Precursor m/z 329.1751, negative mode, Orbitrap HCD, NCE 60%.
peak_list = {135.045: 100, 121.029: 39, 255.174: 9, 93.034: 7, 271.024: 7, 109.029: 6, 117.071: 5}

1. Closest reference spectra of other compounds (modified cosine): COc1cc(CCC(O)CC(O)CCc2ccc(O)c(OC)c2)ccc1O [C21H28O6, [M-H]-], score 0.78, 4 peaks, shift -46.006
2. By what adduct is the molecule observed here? [M-H]-
3. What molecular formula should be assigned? C20H26O4
4. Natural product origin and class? Shikimates and Phenylpropanoids > Diarylheptanoids
5. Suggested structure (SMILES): O(C)c1cc(CCC(O)CC(O)CCc2ccccc2)ccc1O
6. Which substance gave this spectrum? 1-(4-hydroxy-3-methoxyphenyl)-7-phenylheptane-3,5-diol
7. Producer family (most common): Zingiberaceae
